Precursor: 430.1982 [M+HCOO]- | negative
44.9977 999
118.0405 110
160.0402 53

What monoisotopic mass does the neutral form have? 385.2002
What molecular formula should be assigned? C21H27N3O4
Write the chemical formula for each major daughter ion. 160.0402 C9H6NO2-
Connectivity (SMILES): Cc1ccc2c(c1)C(=O)N(CC(=O)N(CCC1CCCCC1)CC(N)=O)C2=O
MS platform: Orbitrap ID-X
Which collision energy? NCE 60
